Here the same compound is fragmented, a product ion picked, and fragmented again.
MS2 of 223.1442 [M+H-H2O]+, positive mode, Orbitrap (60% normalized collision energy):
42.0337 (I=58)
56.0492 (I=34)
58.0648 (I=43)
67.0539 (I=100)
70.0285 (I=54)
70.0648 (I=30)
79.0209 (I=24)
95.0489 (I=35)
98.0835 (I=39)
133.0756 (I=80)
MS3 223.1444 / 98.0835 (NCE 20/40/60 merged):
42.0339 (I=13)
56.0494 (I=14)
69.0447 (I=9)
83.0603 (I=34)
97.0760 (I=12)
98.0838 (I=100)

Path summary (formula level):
C12H19N2O2+, minus C7H9O2 gives C5H10N2+
FORMULA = C12H20N2O3
SMILES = CN1CCN(C(=O)C2C(C(=O)O)C2(C)C)CC1
